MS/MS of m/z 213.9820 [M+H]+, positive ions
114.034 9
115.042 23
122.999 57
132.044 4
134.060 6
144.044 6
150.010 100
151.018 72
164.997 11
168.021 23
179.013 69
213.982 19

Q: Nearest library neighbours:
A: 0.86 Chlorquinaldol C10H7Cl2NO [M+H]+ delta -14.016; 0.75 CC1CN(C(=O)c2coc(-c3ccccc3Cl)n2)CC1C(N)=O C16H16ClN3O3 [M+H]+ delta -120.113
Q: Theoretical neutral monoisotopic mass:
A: 212.9748
Q: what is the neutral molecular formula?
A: C9H5Cl2NO
Q: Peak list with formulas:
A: 179.013 C9H6ClNO+; 151.018 C8H6ClN+; 150.010 C8H5ClN+; 115.042 C8H5N+; 114.034 C8H4N+
Q: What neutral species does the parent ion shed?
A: Cl (a chlorine radical) to 179.013
Q: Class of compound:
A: Organoheterocyclic compounds > Quinolines and derivatives > Haloquinolines
Q: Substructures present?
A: phenol; benzene ring; pyridine; aryl chloride
Q: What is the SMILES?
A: Oc1c(Cl)cc(Cl)c2cccnc12
Q: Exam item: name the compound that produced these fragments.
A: chloroxine
Q: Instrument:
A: Orbitrap ID-X
Q: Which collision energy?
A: 60% (normalized)
